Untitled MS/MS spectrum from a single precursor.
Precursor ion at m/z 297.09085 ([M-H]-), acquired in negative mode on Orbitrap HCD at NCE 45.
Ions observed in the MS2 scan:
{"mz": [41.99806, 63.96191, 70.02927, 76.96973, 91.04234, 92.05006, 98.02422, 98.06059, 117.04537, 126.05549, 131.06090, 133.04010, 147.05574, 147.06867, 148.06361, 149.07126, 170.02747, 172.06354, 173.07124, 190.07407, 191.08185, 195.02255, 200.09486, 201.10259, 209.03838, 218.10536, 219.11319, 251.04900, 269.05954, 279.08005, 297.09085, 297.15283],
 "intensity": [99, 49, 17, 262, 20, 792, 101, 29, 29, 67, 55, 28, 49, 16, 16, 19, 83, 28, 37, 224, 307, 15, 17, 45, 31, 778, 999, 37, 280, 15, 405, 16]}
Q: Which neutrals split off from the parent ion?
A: C2H4 (ethylene) to 269.05954
Q: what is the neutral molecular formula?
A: C13H18N2O4S
Q: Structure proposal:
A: CS(=O)(=O)Nc1ccc(C(=O)NCC2(O)CCC2)cc1
